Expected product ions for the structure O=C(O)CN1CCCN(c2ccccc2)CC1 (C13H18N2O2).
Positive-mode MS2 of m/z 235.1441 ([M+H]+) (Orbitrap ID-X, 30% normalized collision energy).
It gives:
[(102.0546,25)[C4H8NO2+] (106.0648,17)[C7H8N+] (116.0702,63)[C5H10NO2+] (120.0804,41)[C8H10N+] (132.0804,31)[C9H10N+] (134.0961,91)[C9H12N+] (189.1384,28)[C12H17N2+] (235.1439,100)[C13H19N2O2+]]
